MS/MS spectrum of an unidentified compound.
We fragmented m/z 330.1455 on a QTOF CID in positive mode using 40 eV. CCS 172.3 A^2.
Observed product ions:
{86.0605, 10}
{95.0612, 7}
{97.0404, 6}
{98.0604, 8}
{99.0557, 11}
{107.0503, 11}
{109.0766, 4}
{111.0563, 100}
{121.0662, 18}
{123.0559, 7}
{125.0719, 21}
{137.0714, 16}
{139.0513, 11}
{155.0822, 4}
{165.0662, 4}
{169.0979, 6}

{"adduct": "[M+H-H2O]+", "neutral_mass": "347.1481", "precursor_ion": "C17H20N3O4+", "fragments": "125.0719 C6H9N2O+, 121.0662 C8H9O+, 111.0563 C5H7N2O+", "diagnostic_ions": "107.0503 = hydroxybenzyl", "formula": "C17H21N3O5", "rdbe": "9", "groups": "amide; alcohol; benzene ring; pyrazole", "smiles": "Cn1cc(OC2COCC2NC(=O)COc2ccc(CO)cc2)cn1"}
